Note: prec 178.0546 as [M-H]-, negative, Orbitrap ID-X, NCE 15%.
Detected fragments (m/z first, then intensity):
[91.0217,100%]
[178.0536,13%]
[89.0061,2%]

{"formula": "C6H13NO3S", "fragments": "91.0217 C3H7OS-", "class": "Carboxylic acids and derivatives / Amino acids, peptides, and analogues", "groups": "carboxylic acid; alcohol; primary amine; thioether", "name": "Fudosteine", "smiles": "NC(CSCCCO)C(=O)O"}
